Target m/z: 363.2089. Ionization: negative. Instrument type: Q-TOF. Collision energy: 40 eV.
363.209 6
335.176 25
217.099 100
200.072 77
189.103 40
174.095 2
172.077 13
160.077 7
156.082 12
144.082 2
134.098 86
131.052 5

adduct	[M-H]-
candidate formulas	C17H34Cl2N4 (+0.3 ppm), C23H28N2O2 (+3.0 ppm), C16H25FN8O (+7.3 ppm); 33 CHNOPSFCl formulas within 10 ppm
formula	C23H28N2O2
precursor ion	C23H27N2O2-
smiles	Cc1cccc(C2(C(=O)NCC(=O)Nc3c(C)cc(C)cc3C)CCC2)c1
name	2-{[1-(3-methylphenyl)cyclobutyl]formamido}-N-(2,4,6-trimethylphenyl)acetamide
